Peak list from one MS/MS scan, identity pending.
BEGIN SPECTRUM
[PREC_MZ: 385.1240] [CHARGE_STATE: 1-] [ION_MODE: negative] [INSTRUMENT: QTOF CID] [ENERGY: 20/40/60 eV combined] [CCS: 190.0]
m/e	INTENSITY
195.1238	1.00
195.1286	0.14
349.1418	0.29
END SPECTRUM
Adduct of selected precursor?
[M+Cl]-
Best-matching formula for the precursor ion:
C17H20ClF2N4O2-
What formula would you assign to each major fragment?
195.1238 C9H15N4O-
m/z 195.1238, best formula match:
C9H15N4O-
Lost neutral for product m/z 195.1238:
C8H5ClF2O
What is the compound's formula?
C17H20F2N4O2
Annotated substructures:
amide; methoxy; benzene ring; piperidine; aryl fluoride
Deduced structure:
C1CCC(c2nc(COC)n[nH]2)N(C(=O)Cc2cccc(F)c2F)C1
